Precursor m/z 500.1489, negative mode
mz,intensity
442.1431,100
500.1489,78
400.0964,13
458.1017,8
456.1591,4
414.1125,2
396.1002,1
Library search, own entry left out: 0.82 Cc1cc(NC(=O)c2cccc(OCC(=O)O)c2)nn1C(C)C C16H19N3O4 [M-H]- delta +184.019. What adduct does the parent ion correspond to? [M-H]-. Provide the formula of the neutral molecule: C24H27N3O7S. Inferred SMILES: CC(C)Oc1ccc(S(=O)(=O)N2CCN(c3ccc(-c4ncco4)c(OCC(=O)O)c3)CC2)cc1. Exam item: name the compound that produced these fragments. Asapiprant. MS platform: Orbitrap ID-X. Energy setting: NCE 20.
